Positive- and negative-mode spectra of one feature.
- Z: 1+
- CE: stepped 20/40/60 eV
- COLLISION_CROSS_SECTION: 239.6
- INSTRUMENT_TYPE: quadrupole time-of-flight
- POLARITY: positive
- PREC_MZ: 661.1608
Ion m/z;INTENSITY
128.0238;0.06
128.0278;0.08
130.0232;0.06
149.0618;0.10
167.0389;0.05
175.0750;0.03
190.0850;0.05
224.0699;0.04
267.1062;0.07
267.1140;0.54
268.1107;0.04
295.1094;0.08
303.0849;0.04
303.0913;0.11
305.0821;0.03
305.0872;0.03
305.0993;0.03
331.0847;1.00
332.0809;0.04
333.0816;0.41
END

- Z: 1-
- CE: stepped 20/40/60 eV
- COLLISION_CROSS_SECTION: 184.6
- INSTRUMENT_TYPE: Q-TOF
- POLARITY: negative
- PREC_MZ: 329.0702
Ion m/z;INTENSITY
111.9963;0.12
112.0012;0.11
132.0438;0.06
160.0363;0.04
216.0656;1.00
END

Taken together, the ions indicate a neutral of 330.0768 from 661.1608 as [2M+H]+; 330.0775 from 329.0702 as [M-H]-.
FORMULA	C17H15ClN2O3
FRAGMENTS	from the [2M+H]+ precursor, 331.0847 C17H16ClN2O3+, 190.0850 C11H12NO2+, 175.0750 C11H11O2+
SMILES	O=C(NC1CC1c1ccc2c(c1)OCCO2)c1ccncc1Cl
